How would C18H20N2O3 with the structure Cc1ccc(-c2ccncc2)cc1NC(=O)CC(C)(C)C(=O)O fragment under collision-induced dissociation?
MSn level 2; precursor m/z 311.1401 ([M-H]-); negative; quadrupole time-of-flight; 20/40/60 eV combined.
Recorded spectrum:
strong (>30%): 183.0930 [C12H11N2-]
medium (5-30%): 311.1405 [C18H19N2O3-] 127.0402 [C6H7O3-] 293.1303 [C18H17N2O2-]
weak (<5%): 267.1519 [C17H19N2O-] 83.0510 [C5H7O-]
CCS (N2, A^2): 180.3
